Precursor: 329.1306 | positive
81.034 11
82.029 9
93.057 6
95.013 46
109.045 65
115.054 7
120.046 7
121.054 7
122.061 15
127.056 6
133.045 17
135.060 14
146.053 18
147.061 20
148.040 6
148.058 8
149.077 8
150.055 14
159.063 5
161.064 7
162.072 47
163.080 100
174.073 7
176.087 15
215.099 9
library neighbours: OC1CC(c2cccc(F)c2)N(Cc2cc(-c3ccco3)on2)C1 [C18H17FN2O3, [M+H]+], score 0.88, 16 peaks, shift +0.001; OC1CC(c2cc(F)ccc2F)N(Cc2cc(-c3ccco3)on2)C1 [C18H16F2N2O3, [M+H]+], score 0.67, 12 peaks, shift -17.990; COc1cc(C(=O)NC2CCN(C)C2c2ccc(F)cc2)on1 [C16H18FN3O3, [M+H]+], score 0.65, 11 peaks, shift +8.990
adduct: [M+H]+
formula: C18H17FN2O3
fragments: 163.080 C10H10FN+, 162.072 C10H9FN+, 109.045 C7H6F+
rdbe: 11
smiles: OC1CC(c2ccc(F)cc2)N(Cc2cc(-c3ccco3)on2)C1
name: 5-(4-fluorophenyl)-1-{[5-(furan-2-yl)-1,2-oxazol-3-yl]methyl}pyrrolidin-3-ol
instrument: Bruker timsTOF Pro 2
collision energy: 40 eV
ccs: 178.9
